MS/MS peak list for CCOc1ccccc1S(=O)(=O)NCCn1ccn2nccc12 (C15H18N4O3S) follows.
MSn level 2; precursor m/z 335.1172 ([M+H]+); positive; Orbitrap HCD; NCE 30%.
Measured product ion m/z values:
108.0555 3 C5H6N3+
122.0711 13 C6H8N3+
141.0003 8 C6H5O2S+
149.0820 100 C7H9N4+
150.0898 32 C7H10N4+
228.0690 2 C10H14NO3S+
335.1167 13 C15H19N4O3S+
